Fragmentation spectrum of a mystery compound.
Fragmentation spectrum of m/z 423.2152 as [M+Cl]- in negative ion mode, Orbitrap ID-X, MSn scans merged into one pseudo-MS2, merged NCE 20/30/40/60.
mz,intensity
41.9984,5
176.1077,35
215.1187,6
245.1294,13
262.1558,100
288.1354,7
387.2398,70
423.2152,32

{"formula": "C21H32N4O3", "smiles": "CC(C)(C)C(=O)Nc1ccc(C(=O)NCCNC(=O)NC2CCCCC2)cc1"}
